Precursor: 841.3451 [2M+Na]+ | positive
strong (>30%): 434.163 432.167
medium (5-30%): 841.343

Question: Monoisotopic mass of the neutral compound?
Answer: 409.1768
Question: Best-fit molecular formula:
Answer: C20H28ClN3O4
Question: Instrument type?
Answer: Bruker timsTOF Pro 2
Question: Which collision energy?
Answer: 20 eV
Question: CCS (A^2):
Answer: 286.8
